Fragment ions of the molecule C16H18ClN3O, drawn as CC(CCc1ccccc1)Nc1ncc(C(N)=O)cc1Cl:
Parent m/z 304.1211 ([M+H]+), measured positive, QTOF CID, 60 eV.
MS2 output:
172.0279 5 C6H7ClN3O+
155.0015 6 C6H4ClN2O+
129.0217 7 C5H6ClN2+
127.0064 27 C5H4ClN2+
111.9951 7 C5H3ClN+
99.9952 7
94.0524 4 C5H6N2+
93.0452 7 C5H5N2+
91.0547 100 C7H7+
76.0182 2 C5H2N+
65.0386 5
